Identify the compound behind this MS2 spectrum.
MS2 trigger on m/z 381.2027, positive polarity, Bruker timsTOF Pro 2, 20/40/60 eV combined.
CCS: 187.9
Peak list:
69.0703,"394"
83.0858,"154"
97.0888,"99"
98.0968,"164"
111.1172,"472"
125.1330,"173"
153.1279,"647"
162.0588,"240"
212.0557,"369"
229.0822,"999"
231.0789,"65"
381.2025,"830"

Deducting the [M+H]+ adduct from the precursor gives 381.2027 - 1.0073 = 380.1954 Da.
Accurate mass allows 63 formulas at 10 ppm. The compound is C17H30F2N2O3S (+2.4 ppm, 3 rings plus double bonds).
My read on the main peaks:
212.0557 C7H12F2NO2S+, loss of C10H19NO
162.0588 C6H12NO2S+, loss of C11H19F2NO
153.1279 C10H17O+, loss of C7H14F2N2O2S
125.1330 C9H17+, loss of C8H14F2N2O3S
111.1172 C8H15+, loss of C9H16F2N2O3S
98.0968 C6H12N+, loss of C11H19F2NO3S
97.0888 C6H11N+, loss of C11H20F2NO3S
83.0858 C6H11+, loss of C11H20F2N2O3S
69.0703 C5H9+, loss of C12H22F2N2O3S
Fragment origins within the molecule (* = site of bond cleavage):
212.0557 *CC1CCN(S(=O)(=O)C(F)F)CC1
162.0588 *CC1CCN(S(*)(=O)=O)CC1
153.1279 *C(=O)CC1CCCCC1(C)C
125.1330 *CC1CCCCC1(C)C
Best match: CC1(C)CCCCC1CC(=O)NCC1CCN(S(=O)(=O)C(F)F)CC1 [C17H30F2N2O3S]
